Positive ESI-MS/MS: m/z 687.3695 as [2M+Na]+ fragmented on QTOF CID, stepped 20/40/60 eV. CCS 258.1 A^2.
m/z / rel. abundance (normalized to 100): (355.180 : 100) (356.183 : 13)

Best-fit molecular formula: C19H25FN2O2. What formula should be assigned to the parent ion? C38H50F2N4NaO4+.
